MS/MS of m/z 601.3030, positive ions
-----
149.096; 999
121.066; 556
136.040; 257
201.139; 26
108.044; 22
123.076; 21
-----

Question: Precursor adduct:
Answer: [2M+H]+
Question: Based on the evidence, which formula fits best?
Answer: C17H20N2O3
Question: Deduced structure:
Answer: c1cccn(CC(=O)NC(CC)c2ccc(OC)cc2)c1=O
Question: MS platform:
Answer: Bruker timsTOF Pro 2
Question: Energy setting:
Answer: 60 eV
Question: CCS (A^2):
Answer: 234.0
